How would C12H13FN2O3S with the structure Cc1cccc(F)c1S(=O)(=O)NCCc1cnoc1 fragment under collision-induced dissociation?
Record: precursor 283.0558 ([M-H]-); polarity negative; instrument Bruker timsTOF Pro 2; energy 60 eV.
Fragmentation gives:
faint, ≤ 5 %: 124.0566 / 104.0514 / 110.0295 [C2H8NO2S-]. moderate, 5–30 %: 89.0401 [C7H5-] / 93.0345 / 109.0467 [C7H6F-]. intense, > 30 %: 77.9656 [NO2S-] / 120.0455.
CCS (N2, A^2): 156.7
